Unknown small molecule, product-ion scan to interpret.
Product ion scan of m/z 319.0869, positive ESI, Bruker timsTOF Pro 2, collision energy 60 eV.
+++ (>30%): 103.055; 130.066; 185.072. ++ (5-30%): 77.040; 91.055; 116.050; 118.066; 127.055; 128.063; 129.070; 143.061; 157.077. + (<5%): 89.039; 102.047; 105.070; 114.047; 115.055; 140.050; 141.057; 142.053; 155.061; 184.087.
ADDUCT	[M+H]+
NEUTRAL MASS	318.0787
DIAGNOSTIC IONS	77.040 = phenyl
FORMULA	C14H14N4O3S
GROUPS	sulfone, benzene ring, pyrazole
SMILES	Cc1ccc(-c2cc(-c3nc(CS(C)(=O)=O)no3)[nH]n2)cc1
NAME	3-(methanesulfonylmethyl)-5-[3-(4-methylphenyl)-1H-pyrazol-5-yl]-1,2,4-oxadiazole
